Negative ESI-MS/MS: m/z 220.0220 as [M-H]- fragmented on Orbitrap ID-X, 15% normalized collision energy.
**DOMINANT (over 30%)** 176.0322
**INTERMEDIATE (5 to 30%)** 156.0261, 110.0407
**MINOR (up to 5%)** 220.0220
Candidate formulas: C11H5F2NO2 (+2.0 ppm), C5H11Cl2F2N3 (-2.4 ppm), C8H6F3NO3 (-3.2 ppm); 5 CHNOPSFCl formulas within 5 ppm. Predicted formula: C8H6F3NO3. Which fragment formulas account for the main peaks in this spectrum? 176.0322 C7H5F3NO-, 156.0261 C7H4F2NO-. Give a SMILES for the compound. O=C(O)Cn1cc(C(F)(F)F)ccc1=O.
